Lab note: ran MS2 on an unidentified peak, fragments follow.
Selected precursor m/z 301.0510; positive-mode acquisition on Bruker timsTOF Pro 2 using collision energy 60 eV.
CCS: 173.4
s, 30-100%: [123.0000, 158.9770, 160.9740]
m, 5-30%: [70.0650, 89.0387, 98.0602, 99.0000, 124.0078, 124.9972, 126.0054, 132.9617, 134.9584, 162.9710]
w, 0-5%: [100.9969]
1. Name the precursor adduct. [M+H]+
2. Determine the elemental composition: C13H14Cl2N2O2
3. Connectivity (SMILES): O=C1CCCC(C(=O)NCc2ccc(Cl)cc2Cl)N1
